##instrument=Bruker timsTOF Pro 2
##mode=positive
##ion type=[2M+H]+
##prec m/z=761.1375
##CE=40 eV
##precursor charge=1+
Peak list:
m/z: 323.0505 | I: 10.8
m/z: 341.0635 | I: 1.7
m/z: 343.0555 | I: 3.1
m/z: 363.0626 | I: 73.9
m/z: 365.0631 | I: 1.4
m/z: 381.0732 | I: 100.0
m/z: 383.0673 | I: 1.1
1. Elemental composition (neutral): C14H15F3N2O5S
2. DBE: 7
